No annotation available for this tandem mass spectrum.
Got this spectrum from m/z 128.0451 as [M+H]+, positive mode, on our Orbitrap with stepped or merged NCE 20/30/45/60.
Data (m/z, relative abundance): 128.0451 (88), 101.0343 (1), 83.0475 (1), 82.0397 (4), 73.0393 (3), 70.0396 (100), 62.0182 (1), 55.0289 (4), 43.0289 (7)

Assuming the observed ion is [M+H]+, M is 128.0451 - 1.0073 = 127.0378 Da.
Unambiguously C4H5N3O2: the only formula within 5 ppm (-2.8 ppm, RDBE 4).
Main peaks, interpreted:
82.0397 C3H4N3+, loss of formic acid (or H2O + CO) (CH2O2)
70.0396 C2H4N3+, loss of C2H2O2
Fragment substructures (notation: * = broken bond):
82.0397 *Cn1cncn1
70.0396 *n1cncn1
Answer: Azole-TP 1,2,4 triazole acetic acid; C4H5N3O2; O=C(O)Cn1cncn1
